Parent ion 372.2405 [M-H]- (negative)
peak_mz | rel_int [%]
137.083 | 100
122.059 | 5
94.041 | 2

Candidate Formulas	C20H31N5O2 (0.0 ppm), C12H33ClFN9O (-0.8 ppm), C20H39NOS2 (+1.3 ppm), C17H35ClF3N3 (+1.7 ppm); 18 CHNOPSFCl formulas within 10 ppm
Formula	C20H31N5O2
Fragments	137.083 C6H9N4-, 122.059 C7H8NO-
Smiles	n1cnc(NC(=O)C2CCC(NC(=O)CC3CCCC3)CC2)cc1N(C)C
Instrument	Bruker timsTOF Pro 2
Collision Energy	40 eV
Ccs	196.1
